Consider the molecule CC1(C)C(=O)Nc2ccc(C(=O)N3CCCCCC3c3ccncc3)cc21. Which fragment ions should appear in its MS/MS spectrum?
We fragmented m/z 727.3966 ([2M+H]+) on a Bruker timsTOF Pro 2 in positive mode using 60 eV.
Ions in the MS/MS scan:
                 mz  Relative intensity
            175.123                   9
            188.070                   3
            203.119                   5
            364.203                 100
